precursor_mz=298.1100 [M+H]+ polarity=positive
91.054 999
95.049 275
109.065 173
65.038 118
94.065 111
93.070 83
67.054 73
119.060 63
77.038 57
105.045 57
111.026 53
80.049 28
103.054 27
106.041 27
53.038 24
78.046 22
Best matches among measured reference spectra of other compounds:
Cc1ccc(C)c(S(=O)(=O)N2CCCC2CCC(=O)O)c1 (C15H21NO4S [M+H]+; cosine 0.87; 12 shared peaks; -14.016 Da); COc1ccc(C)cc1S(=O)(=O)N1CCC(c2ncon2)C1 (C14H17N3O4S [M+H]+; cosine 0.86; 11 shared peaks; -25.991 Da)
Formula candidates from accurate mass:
C8H20N5O3PS (+0.9 ppm), C17H16ClN3 (-1.9 ppm), C14H19NO4S (-2.5 ppm); 14 CHNOPSFCl formulas within 5 ppm
Which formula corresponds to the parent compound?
C14H19NO4S
Label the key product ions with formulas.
109.065 C7H9O+; 95.049 C6H7O+; 91.054 C7H7+
Do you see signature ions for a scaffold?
77.038 = phenyl
Give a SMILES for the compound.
COc1ccc(C)cc1S(=O)(=O)N1CC(O)(C2CC2)C1
Instrument:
Orbitrap ID-X
Which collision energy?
NCE 60
